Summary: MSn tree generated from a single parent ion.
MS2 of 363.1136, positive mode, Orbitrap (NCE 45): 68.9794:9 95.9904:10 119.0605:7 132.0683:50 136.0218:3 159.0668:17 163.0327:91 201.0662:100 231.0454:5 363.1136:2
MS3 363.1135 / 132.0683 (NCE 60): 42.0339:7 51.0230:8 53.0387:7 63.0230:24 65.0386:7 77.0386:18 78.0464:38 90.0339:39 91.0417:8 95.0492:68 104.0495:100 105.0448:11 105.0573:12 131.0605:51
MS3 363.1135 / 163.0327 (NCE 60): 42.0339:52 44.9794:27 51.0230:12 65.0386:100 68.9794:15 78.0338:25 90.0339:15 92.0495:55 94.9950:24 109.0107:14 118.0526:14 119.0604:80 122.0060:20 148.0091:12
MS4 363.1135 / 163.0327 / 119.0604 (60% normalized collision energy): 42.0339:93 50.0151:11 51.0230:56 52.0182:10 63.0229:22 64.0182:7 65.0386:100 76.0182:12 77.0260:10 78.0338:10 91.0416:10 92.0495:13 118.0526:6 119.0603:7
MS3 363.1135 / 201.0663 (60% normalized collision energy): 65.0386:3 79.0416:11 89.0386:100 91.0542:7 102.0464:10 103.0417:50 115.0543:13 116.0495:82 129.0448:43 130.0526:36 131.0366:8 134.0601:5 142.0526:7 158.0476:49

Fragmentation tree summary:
C17H15N8S+, minus C9H7N6S gives C8H8N2+
C17H15N8S+, minus C9H8N6 gives C8H7N2S+, minus CS gives C7H7N2+
Which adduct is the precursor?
[M+H]+
What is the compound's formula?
C17H14N8S
What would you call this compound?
c-Met inhibitor 1
What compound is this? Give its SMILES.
Cn1cc(-c2ccc3nnc(Sc4ccc5nn(C)cc5c4)n3n2)cn1
